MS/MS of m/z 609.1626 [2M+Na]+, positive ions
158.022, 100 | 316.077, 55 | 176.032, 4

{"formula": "C15H13F2NO3", "fragments": "176.032 C7H7NNaO3+, 158.022 C7H5NNaO2+", "smiles": "Cc1ccc(C(=O)OCCc2cccc(F)c2F)c(=O)[nH]1", "instrument": "Bruker timsTOF Pro 2", "collision_energy": "60 eV", "ccs": "233.5"}
